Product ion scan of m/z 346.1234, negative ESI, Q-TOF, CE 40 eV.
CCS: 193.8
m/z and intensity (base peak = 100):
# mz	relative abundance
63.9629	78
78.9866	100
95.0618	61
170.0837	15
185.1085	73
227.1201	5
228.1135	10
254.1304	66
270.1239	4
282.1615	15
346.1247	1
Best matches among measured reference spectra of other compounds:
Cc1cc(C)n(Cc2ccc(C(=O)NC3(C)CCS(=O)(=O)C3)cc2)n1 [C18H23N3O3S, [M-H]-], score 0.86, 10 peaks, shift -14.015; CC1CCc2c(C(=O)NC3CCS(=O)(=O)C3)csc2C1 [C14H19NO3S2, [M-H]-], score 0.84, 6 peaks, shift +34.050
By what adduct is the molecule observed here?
[M-H]-
Molecular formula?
C17H21N3O3S
List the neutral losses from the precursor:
O2S (sulfur dioxide) to 282.1615
Any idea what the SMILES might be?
Cc1cc(C)n(Cc2ccc(C(=O)NC3CCS(=O)(=O)C3)cc2)n1
Proposed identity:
4-[(3,5-dimethyl-1H-pyrazol-1-yl)methyl]-N-(1,1-dioxo-1lambda6-thiolan-3-yl)benzamide
